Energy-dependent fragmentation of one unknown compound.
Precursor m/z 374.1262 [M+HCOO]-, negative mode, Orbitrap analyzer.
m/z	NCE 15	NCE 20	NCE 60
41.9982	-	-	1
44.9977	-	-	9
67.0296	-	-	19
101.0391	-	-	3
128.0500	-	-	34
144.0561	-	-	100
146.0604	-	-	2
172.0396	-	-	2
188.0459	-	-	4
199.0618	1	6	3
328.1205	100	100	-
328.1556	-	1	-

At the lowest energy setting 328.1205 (C19H14N5O-) is the base peak; at the highest, 144.0561 (C8H6N3-) is.
Formula	C19H15N5O
Smiles	c1ccc2c(C(=O)NCc3ccnc(-n4ccnc4)c3)cncc2c1
